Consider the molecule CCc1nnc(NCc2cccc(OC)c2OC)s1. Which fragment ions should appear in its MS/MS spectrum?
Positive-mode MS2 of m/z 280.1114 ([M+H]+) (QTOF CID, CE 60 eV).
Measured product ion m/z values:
strong (>30%): 91.055 [C7H7+] 135.045 [C8H7O2+] 136.052
medium (5-30%): 77.040 [C6H5+]
weak (<5%): 78.047 [C6H6+] 79.054 [C6H7+] 105.034 [C7H5O+]
